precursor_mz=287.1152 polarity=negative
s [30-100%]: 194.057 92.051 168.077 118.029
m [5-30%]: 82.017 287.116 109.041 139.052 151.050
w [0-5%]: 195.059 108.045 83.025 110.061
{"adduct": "[M-H]-", "candidate_formulas": "C14H16N4O3 (+0.8 ppm), C10H21FO8 (+1.5 ppm), C14H24O2S2 (+2.4 ppm), C13H21ClN2O3 (-5.5 ppm), C10H22ClFN2O4 (-9.5 ppm); 28 CHNOPSFCl formulas within 10 ppm", "formula": "C14H16N4O3", "precursor_ion": "C14H15N4O3-", "smiles": "O=C(Cc1ccncc1)NC1COCC1Oc1cn[nH]c1", "instrument": "Bruker timsTOF Pro 2", "collision_energy": "stepped 20/40/60 eV", "ccs": "165.0"}
